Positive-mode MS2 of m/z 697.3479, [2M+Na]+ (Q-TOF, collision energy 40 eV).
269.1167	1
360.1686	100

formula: C20H23N3O2
fragments: 360.1686 C20H23N3NaO2+
rdbe: 11
